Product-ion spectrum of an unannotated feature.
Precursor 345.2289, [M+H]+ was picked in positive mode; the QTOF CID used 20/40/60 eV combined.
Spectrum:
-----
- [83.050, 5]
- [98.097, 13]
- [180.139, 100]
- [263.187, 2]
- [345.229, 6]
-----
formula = C19H28N4O2
groups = amide, piperidine, pyrazole
smiles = O=C(Nc1cnn(CC2CCCCN2C(=O)C2CC2C)c1)C1CC1C
